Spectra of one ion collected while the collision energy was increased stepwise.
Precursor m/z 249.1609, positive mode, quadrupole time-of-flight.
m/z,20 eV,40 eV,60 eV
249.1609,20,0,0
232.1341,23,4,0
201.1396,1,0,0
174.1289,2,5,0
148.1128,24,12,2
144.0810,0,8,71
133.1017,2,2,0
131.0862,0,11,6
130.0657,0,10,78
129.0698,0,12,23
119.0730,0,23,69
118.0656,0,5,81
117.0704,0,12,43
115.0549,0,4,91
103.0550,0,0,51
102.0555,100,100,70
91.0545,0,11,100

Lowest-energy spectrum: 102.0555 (C4H8NO2+) on top. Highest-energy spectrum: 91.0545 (C7H7+) on top.
What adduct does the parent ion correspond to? [M+H]+
Molecular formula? C14H20N2O2
What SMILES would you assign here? CCc1ccc(C2CN(C(=O)CO)CCN2)cc1
